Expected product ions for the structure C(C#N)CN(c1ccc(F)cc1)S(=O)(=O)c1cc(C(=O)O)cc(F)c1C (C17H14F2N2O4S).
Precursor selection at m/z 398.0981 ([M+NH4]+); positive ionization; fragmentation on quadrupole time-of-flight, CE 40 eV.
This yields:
[
107.029 / 2
108.036 / 3
109.041 / 2
122.038 / 3
123.048 / 6
124.056 / 100
135.024 / 11
136.032 / 48
152.981 / 7
164.075 / 32
185.005 / 2
198.986 / 5
220.057 / 3
232.058 / 2
258.072 / 15
363.061 / 26
]
